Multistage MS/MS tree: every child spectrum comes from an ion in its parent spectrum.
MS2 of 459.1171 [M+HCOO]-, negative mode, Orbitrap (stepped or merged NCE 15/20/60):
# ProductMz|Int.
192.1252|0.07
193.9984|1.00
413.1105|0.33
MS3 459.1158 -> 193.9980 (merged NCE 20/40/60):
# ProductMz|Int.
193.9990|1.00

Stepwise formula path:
C18H19ClF3N6O3- -(C11H15N5O3)-> C7H4ClF3N-
Formula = C17H18ClF3N6O
Smiles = CN1CCN(c2ncc(NC(=O)Nc3ccc(Cl)c(C(F)(F)F)c3)cn2)CC1
